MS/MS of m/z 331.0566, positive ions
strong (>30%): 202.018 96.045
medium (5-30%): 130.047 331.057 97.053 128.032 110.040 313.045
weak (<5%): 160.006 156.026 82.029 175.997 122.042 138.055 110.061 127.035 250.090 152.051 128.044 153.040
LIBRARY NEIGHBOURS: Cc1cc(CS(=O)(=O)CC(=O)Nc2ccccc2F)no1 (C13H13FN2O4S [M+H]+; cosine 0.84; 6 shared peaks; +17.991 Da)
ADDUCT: [M+H]+
FORMULA: C13H12F2N2O4S
PRECURSOR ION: C13H13F2N2O4S+
FRAGMENTS: 202.018 C7H8NO4S+, 130.047 C6H6F2N+, 96.045 C5H6NO+
SMILES: Cc1cc(CS(=O)(=O)CC(=O)Nc2ccc(F)cc2F)on1
INSTRUMENT: Bruker timsTOF Pro 2
COLLISION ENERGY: stepped 20/40/60 eV
CCS: 170.8
